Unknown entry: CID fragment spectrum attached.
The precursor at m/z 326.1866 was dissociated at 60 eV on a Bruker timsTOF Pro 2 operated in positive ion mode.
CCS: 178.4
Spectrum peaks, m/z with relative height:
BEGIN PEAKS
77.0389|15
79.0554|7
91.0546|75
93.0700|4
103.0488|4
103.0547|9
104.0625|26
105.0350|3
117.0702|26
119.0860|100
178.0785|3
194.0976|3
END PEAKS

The [M+H]+ assignment implies a neutral mass of 326.1866 - 1.0073 = 325.1793 Da.
Mass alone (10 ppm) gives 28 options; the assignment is C19H23N3O2, error +0.9 ppm, RDBE 10.
Observed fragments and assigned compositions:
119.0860 C9H11+, loss of C10H13N3O2
117.0702 C9H9+, loss of C10H15N3O2
104.0625 C8H8+, loss of C11H16N3O2
91.0546 C7H7+, loss of C12H17N3O2; benzyl/tropylium
77.0389 C6H5+, loss of C13H19N3O2; phenyl
Fragment-to-structure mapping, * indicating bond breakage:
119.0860 *Cc1ccc(CC)cc1
117.0702 *Cc1ccc(CC)cc1
104.0625 *c1ccc(CC)cc1
The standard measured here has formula C19H23N3O2 and structure CCc1ccc(CNC(=O)NCc2cccc(C(=O)NC)c2)cc1.
